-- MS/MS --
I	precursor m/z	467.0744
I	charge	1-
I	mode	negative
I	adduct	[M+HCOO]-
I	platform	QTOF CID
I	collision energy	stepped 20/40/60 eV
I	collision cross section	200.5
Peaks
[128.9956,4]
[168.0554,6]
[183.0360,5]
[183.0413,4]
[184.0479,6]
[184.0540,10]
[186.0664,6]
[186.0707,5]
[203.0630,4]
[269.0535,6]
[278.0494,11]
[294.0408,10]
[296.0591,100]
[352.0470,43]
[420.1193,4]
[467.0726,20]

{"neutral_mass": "422.0757", "precursor_ion": "C20H15ClF3N4O4-", "formula": "C19H14ClF3N4O2", "smiles": "O=C1CN(C(=O)c2ccc3ncn(-c4ccc(Cl)cc4)c3c2)CN1CC(F)(F)F"}
